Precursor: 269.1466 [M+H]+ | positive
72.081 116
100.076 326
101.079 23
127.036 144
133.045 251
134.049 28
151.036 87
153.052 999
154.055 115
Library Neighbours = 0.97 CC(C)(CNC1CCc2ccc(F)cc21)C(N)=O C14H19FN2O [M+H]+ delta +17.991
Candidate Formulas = C9H24N4OS2 (+0.6 ppm), C14H18F2N2O (+2.3 ppm), C13H23ClF2O (-4.6 ppm), C9H21FN4O2S (+8.9 ppm); 16 CHNOPSFCl formulas within 10 ppm
Formula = C14H18F2N2O
Fragments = 153.052 C9H7F2+; 133.045 C9H6F+; 100.076 C5H10NO+
Groups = amide, secondary amine, benzene ring, aryl fluoride
Smiles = CC(C)(CNC1CCc2c(F)cc(F)cc21)C(N)=O
Instrument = Bruker timsTOF Pro 2
Collision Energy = 40 eV
Ccs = 161.4
